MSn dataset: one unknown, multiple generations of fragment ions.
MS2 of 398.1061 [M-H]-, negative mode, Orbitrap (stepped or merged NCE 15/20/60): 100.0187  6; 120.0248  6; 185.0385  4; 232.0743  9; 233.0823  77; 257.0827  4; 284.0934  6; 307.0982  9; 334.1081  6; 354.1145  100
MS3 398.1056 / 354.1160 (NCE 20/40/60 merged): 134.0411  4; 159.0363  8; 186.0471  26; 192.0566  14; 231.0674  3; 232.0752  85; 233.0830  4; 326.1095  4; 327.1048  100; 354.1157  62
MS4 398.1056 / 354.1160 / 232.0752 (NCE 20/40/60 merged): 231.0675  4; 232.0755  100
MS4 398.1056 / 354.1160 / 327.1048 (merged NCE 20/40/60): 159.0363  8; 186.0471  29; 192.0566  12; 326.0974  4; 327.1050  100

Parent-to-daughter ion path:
C22H13FN5O2-, minus CO2 gives C21H13FN5-, minus CHN gives C20H12FN4-
Q: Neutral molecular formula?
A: C22H14FN5O2
Q: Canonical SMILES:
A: O=C(O)c1ccc(-c2cnc3ncc(Cc4ccc5ncccc5c4)n3n2)cc1F
